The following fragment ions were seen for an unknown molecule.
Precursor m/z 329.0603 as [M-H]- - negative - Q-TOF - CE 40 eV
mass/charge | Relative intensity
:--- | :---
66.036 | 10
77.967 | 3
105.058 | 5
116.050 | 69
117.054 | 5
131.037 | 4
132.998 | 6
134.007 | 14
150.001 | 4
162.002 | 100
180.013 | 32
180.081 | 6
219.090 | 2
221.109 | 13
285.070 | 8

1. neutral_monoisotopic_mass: 330.0674
2. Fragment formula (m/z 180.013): C8H6NO2S-
3. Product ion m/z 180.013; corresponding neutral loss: C8H7NO2
4. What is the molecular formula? C16H14N2O4S
5. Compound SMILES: Cc1ccc(C#N)cc1S(=O)(=O)Nc1cccc(CC(=O)O)c1
6. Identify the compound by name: 2-[3-(5-cyano-2-methylbenzenesulfonamido)phenyl]acetic acid
